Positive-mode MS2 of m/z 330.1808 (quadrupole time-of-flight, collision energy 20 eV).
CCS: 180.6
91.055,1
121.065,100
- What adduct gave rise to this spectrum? [M+H]+
- Assigned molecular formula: C18H23N3O3
- Structurally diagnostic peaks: 121.065 = methoxybenzyl
- From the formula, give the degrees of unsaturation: 9
- Inferred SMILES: COc1ccc(COCC(=O)N2CCCC(c3ccn[nH]3)C2)cc1
- Compound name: 2-[(4-methoxyphenyl)methoxy]-1-[3-(1H-pyrazol-5-yl)piperidin-1-yl]ethan-1-one
